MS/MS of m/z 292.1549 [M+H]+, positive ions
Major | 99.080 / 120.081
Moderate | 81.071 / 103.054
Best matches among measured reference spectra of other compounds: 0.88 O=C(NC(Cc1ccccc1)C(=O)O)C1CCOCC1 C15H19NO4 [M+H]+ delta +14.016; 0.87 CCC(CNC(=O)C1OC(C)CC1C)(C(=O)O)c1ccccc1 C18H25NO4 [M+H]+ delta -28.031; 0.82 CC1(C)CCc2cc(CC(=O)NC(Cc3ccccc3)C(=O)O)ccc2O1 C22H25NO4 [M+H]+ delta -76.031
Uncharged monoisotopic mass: 291.1471
Composition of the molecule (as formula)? C16H21NO4
Peak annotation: 120.081 C8H10N+, 103.054 C8H7+, 99.080 C6H11O+, 81.071 C6H9+
Assigned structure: CC1CC(C)C(C(=O)NC(Cc2ccccc2)C(=O)O)O1
MS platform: Bruker timsTOF Pro 2
Which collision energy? 40 eV
CCS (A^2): 162.8
